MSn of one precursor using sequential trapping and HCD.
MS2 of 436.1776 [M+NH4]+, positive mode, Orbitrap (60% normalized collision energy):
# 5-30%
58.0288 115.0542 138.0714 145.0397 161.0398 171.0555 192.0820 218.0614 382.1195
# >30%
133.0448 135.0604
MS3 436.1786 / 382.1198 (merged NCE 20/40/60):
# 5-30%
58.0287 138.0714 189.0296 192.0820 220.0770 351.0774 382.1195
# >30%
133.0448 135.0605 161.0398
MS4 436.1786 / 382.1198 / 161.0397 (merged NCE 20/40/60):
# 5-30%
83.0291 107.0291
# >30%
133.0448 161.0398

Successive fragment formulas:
C23H23FN5O3+, minus FH7N2 gives C23H16N3O3+
Q: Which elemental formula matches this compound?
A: C23H19FN4O3
Q: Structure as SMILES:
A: C#CCNC(=O)c1cccc(-c2noc(C3CC(=O)N(C)C3c3ccc(F)cc3)n2)c1
